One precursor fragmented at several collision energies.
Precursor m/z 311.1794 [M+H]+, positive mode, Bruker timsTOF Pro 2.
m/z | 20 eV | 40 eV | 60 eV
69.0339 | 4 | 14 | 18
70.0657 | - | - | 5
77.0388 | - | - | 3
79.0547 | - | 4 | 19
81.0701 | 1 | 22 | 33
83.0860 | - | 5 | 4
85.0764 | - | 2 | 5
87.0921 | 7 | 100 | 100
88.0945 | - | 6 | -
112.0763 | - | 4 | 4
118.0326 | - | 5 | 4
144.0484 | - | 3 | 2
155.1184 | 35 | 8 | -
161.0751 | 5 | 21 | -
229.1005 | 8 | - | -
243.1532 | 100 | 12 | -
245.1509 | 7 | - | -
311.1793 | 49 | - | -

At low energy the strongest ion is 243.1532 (C12H23N2OS+), but at high energy 87.0921 (C4H11N2+) outgrows it.
Can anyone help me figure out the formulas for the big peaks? 243.1532 C12H23N2OS+, 161.0751 C6H13N2OS+, 155.1184 C8H15N2O+, 87.0921 C4H11N2+, 81.0701 C6H9+, 69.0339 C4H5O+
Predicted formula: C16H26N2O2S
Give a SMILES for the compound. O=C(CSCC1CCCC1)N1CCN(C(=O)C2CC2)CC1
